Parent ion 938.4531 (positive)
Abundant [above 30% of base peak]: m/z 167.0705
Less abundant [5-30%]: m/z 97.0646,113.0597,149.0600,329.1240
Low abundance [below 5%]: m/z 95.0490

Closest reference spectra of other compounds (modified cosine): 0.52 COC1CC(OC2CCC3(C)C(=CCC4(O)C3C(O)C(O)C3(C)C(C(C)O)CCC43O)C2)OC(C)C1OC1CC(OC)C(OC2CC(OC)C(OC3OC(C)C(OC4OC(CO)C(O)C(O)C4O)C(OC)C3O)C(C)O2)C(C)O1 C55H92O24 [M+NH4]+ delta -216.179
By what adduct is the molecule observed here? [M+NH4]+
Q: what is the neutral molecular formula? C50H64O16
Composition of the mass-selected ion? C50H68NO16+
Top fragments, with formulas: 167.0705 C9H11O3+, 149.0600 C9H9O2+, 113.0597 C6H9O2+, 97.0646 C6H9O+, 95.0490 C6H7O+
What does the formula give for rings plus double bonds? 19
Which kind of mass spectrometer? Orbitrap ID-X
Which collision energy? 20% (normalized)
